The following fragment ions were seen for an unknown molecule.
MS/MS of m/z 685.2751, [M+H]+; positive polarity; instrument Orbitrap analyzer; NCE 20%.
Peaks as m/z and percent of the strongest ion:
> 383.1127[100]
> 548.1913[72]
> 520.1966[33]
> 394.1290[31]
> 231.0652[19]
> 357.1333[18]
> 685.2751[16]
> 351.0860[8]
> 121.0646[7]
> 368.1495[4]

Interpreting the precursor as [M+H]+ gives M = 685.2751 - 1.0073, i.e. 684.2678 Da.
Q: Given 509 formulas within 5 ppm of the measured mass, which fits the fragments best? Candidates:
C28H38F2N8O10 -0.1 ppm, 100%
C38H39F2N4O4P +0.2 ppm, 100%
C30H41ClF3N8O3P -0.2 ppm, 100%
C36H42F2N2O7S -0.4 ppm, 100%
C38H40N2O10 -0.7 ppm, 100%
Parsimony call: C38H40N2O10 (-0.7 ppm, RDBE 20) beats C28H38F2N8O10, which covers the fragments equally but needs more heteroatom kinds.
Interpreting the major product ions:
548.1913 C30H30NO9+, loss of C8H11NO
520.1966 C29H30NO8+, loss of C9H11NO2
394.1290 C22H20NO6+, loss of C16H21NO4
383.1127 C21H19O7+, loss of C17H22N2O3
368.1495 C21H22NO5+, loss of C17H19NO5
357.1333 C20H21O6+, loss of C18H20N2O4
351.0860 C20H15O6+, loss of C18H26N2O4
231.0652 C13H11O4+, loss of C25H30N2O6
121.0646 C8H9O+, loss of C30H32N2O9
Fragmentation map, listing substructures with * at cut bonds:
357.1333 *C1=Cc2cc(OC)c(O)c(OC)c2C(c2cc(OC)c(O)c(OC)c2)C1*
Assign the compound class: Lignans, neolignans and related compounds / Aryltetralin lignans
Occurrence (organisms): Monascus pilosus, Litsea hypophaea
Top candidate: C38H40N2O10, C38H40N2O10, SMILES c1(O)ccc(CCNC(=O)C2=Cc3cc(OC)c(O)c(OC)c3C(c3cc(OC)c(O)c(OC)c3)C2C(=O)NCCc2ccc(O)cc2)cc1
